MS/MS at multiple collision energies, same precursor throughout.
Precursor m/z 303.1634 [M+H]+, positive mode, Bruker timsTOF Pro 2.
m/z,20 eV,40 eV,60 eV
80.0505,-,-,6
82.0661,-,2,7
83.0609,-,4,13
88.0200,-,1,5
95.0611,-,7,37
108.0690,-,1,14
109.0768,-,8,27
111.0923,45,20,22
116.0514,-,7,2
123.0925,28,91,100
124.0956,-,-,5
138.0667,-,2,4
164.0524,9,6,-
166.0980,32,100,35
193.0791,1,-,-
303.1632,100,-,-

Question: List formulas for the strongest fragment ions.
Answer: 166.0980 C8H12N3O+, 111.0923 C6H11N2+, 83.0609 C4H7N2+
Question: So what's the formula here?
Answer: C13H20F2N4O2
Question: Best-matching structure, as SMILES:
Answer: CCc1nn(C)cc1CNC(=O)N1CCC(OC(F)F)C1
